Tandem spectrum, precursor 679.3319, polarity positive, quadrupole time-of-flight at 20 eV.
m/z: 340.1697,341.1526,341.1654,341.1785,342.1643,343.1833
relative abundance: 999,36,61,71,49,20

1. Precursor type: [2M+H]+
2. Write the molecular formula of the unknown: C16H25N3O3S
3. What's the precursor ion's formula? C32H51N6O6S2+
4. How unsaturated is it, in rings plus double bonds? 6
